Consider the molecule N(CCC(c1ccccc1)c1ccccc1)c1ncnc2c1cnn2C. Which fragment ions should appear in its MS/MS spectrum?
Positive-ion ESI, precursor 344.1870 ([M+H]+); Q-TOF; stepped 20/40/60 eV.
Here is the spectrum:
mass=344.1877;height=100(C21H22N5+) mass=91.0545;height=34(C7H7+) mass=167.0864;height=26(C13H11+) mass=165.0706;height=15(C13H9+) mass=152.0627;height=14 mass=117.0704;height=13(C9H9+) mass=149.0701;height=13(C6H7N5+) mass=162.0783;height=12(C7H8N5+) mass=150.0777;height=11(C6H8N5+) mass=115.0547;height=10(C9H7+) mass=133.0515;height=7(C6H5N4+) mass=148.0626;height=6(C6H6N5+)
Collision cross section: 184.8
